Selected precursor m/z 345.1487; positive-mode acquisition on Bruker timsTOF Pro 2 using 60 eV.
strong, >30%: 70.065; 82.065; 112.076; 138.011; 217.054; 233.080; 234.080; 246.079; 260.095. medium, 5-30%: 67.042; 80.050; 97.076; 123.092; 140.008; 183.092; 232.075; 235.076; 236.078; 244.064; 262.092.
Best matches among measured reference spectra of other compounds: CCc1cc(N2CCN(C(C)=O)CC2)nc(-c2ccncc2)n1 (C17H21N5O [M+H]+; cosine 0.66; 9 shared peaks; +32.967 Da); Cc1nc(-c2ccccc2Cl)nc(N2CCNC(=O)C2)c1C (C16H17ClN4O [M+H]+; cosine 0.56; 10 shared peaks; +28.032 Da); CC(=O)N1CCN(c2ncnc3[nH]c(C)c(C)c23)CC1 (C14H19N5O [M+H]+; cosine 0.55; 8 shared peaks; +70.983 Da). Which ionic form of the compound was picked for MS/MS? [M+H]+. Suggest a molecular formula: C18H21ClN4O. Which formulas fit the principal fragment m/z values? 260.095 C14H15ClN3+, 112.076 C6H10NO+, 70.065 C4H8N+. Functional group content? amide; benzene ring; piperazine; pyrimidine; aryl chloride. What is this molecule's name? 1-{4-[2-(2-chlorophenyl)-5,6-dimethylpyrimidin-4-yl]piperazin-1-yl}ethan-1-one. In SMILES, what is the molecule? CC(=O)N1CCN(c2nc(-c3ccccc3Cl)nc(C)c2C)CC1.
